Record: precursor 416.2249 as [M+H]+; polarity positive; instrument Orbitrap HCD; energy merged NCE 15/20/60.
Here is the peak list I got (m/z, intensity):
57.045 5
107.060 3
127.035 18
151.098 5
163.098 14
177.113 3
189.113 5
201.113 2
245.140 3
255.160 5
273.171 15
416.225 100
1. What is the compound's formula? C22H27F2N5O
2. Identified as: 3-{1-[6-(CYCLOPROPYLAMINO)PYRIMIDIN-4-YL]PIPERIDIN-4-YL}-N-[(2,5-DIFLUOROPHENYL)METHYL]PROPANAMIDE
3. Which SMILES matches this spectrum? O=C(CCC1CCN(c2cc(NC3CC3)ncn2)CC1)NCc1cc(F)ccc1F
